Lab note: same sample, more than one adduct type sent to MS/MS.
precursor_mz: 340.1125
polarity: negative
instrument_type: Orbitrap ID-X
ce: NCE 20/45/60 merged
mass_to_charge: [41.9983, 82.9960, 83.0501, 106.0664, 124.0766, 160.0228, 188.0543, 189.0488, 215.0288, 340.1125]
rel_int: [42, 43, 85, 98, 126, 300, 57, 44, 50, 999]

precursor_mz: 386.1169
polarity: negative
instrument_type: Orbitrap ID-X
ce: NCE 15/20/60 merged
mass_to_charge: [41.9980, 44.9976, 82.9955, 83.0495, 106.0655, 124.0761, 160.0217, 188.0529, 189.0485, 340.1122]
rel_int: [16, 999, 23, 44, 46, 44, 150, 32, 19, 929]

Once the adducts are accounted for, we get 341.1198 from 340.1125 as [M-H]-; 341.1187 from 386.1169 as [M+HCOO]-.
Question: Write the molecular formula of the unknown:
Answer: C18H19N3O2S
Question: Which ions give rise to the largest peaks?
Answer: from the [M-H]- precursor, 215.0288 C11H7N2OS-, 189.0488 C10H9N2S-, 160.0228 C9H6NS-, 124.0766 C7H10NO-, 106.0664 C7H8N-
Question: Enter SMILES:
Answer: Cc1noc(C)c1CCC(=O)NCc1cccnc1-c1cccs1
